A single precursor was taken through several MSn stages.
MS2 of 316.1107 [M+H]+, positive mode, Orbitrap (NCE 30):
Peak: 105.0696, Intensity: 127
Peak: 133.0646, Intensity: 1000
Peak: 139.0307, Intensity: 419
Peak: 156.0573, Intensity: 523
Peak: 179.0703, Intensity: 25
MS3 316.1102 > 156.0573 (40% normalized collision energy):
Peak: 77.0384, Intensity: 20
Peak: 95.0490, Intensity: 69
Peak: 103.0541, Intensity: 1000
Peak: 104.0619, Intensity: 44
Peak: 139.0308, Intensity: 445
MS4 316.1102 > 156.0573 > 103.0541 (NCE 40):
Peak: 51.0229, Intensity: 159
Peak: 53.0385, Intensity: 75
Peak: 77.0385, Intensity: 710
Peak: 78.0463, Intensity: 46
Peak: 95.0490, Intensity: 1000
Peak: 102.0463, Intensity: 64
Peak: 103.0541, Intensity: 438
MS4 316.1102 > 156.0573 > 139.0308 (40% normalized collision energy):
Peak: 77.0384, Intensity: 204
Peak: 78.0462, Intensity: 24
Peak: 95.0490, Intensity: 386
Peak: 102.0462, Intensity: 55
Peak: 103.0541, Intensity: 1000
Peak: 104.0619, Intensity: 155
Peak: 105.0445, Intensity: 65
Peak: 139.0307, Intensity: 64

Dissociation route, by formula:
C18H19ClNO2+ -(C10H8O2)-> C8H11ClN+ -(ClH4N)-> C8H7+
C18H19ClNO2+ -(C10H8O2)-> C8H11ClN+ -(H3N)-> C8H8Cl+
Assigned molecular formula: C18H18ClNO2
Structure, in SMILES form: O=C(NCCc1cccc(Cl)c1)C1COc2ccccc2C1
